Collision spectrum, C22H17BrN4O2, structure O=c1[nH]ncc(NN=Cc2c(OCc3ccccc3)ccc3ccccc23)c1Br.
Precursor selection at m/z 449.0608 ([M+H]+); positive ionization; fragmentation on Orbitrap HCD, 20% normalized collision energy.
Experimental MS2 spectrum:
strong (>30%): 214.9564 358.0057 449.0606
medium (5-30%): 91.0541 189.9611 188.9533 169.0648 341.0031
